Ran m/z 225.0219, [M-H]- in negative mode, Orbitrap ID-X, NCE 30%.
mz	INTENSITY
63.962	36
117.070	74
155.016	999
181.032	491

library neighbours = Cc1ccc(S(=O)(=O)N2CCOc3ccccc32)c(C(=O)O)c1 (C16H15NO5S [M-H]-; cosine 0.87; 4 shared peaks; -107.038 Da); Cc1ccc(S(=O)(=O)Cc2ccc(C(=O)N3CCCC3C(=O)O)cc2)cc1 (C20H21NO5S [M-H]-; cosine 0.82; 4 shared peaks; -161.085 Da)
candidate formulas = C5H11ClN4O2S (+0.2 ppm), C11H3FN4O (+0.4 ppm), C11H11FS2 (+2.5 ppm), C10H10O4S (-3.6 ppm); 8 CHNOPSFCl formulas within 5 ppm
formula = C10H10O4S
fragments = 181.032 C9H9O2S-, 155.016 C7H7O2S-, 117.070 C9H9-, 63.962 O2S-
smiles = Cc1ccc2c(c1)CC(C(=O)O)S2(=O)=O
